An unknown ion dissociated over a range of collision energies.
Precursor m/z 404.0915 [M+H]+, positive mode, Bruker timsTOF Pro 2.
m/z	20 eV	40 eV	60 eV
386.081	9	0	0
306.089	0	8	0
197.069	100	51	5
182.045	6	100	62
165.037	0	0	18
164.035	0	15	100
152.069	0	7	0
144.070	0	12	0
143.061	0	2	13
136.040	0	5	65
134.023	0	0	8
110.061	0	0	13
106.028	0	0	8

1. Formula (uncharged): C18H17N3O6S
2. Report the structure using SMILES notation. COc1cc(C(=O)O)cc(NS(=O)(=O)c2cnn(-c3ccccc3)c2)c1OC
